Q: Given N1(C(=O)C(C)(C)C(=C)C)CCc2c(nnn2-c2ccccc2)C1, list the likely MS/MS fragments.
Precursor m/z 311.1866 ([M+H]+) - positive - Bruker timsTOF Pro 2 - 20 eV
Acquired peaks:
| m/z | rel. int. |
|---|---|
| 83.086 | 8 |
| 85.102 | 22 |
| 143.073 | 3 |
| 156.082 | 11 |
| 171.056 | 100 |
| 173.109 | 4 |
| 199.097 | 32 |
| 311.187 | 69 |
